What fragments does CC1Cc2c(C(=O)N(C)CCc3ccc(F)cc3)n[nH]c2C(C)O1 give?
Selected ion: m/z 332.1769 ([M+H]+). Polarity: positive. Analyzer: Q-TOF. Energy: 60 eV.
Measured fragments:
masses = { 67.018, 77.039, 80.050, 103.055, 123.061, 135.056, 179.082 };
heights = { 33, 153, 62, 180, 89, 999, 109 };
ion = ["C4H3O+", "C6H5+", "", "C8H7+", "C8H8F+", "C7H7N2O+", "C9H11N2O2+"]
Collision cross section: 173.9
